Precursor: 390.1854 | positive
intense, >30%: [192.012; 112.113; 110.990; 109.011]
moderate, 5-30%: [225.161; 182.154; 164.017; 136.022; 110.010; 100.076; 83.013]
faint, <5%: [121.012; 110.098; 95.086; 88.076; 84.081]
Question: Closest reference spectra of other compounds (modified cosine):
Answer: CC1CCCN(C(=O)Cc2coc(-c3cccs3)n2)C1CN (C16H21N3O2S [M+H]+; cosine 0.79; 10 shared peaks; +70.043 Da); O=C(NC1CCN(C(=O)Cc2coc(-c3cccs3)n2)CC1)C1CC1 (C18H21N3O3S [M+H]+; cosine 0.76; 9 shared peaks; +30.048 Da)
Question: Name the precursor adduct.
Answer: [M+H]+
Question: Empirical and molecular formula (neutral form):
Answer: C20H27N3O3S
Question: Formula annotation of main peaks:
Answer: 225.161 C12H21N2O2+, 192.012 C9H6NO2S+, 182.154 C11H20NO+, 164.017 C8H6NOS+, 136.022 C7H6NS+, 112.113 C7H14N+, 100.076 C5H10NO+, 95.086 C7H11+
Question: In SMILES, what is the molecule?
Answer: O=C(Cc1coc(-c2cccs2)n1)N1CCC(CCN2CCOCC2)CC1
Question: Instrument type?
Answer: Bruker timsTOF Pro 2
Question: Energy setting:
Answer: 60 eV
Question: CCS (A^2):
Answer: 182.8
